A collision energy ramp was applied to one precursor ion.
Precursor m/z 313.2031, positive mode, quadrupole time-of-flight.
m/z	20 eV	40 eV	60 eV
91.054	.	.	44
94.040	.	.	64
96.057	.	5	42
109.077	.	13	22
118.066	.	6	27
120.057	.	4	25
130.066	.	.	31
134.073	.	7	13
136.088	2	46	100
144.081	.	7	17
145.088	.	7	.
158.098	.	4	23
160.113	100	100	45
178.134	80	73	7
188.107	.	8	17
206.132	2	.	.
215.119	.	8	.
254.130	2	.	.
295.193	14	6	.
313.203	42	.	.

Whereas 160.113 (C11H14N+) is the most intense fragment under gentle conditions, 136.088 (C7H10N3+) prevails under harsh ones.
ADDUCT: [M+H]+
FRAGMENTS: 295.193 C18H23N4+, 188.107 C12H14NO+, 178.134 C10H16N3+, 160.113 C11H14N+, 158.098 C11H12N+, 144.081 C10H10N+, 136.088 C7H10N3+, 134.073 C7H8N3+
FORMULA: C18H24N4O
SMILES: CCCn1cc(NC2CCCN(c3ccc(C)cc3)C2=O)cn1
